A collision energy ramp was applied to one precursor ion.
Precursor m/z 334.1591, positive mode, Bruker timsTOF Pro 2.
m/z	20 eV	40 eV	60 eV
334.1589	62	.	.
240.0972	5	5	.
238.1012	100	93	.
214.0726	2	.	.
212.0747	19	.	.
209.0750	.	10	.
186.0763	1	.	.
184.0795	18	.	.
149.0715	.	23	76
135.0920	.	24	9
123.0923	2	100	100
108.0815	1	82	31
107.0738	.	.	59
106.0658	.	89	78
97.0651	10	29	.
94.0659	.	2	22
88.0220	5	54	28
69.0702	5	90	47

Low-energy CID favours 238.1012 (C11H16N3OS+), whereas high-energy CID favours 123.0923 (C7H11N2+).
{"adduct": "[M+H]+", "fragments": "238.1012 C11H16N3OS+, 212.0747 C10H14NO2S+, 209.0750 C10H13N2OS+, 184.0795 C9H14NOS+, 149.0715 C8H9N2O+, 135.0920 C8H11N2+, 123.0923 C7H11N2+, 108.0815 C7H10N+", "formula": "C17H23N3O2S", "smiles": "Cc1ccc(CNC(=O)C2CSCN2C(=O)C2CCCC2)cn1"}
